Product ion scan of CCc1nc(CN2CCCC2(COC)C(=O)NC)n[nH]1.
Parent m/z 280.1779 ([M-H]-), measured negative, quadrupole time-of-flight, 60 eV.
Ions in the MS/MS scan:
Large	109.064
Medium	94.040, 107.050, 112.076, 121.053, 121.058, 122.072, 133.064
Small	110.061
Collision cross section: 168.5
